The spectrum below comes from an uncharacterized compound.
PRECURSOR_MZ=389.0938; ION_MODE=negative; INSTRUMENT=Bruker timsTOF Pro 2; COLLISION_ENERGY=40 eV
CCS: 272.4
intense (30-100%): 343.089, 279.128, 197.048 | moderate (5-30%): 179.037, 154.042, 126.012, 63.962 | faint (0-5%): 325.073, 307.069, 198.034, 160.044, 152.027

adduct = [M+HCOO]-
formula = C15H21ClN2O3S
groups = amide, aniline nitrogen, benzene ring, aryl chloride
smiles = CCNc1ccc(Cl)cc1C(=O)NCC1CCS(=O)(=O)CC1
name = 5-chloro-N-[(1,1-dioxo-1lambda6-thian-4-yl)methyl]-2-(ethylamino)benzamide
